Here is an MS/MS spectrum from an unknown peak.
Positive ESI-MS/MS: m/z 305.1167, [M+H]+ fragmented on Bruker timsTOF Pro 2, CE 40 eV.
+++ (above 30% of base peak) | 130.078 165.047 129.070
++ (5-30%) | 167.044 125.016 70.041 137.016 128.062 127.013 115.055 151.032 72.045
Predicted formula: C15H17ClN4O. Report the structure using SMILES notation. CC(C(=O)NC1(c2ccccc2Cl)CCC1)n1cncn1.
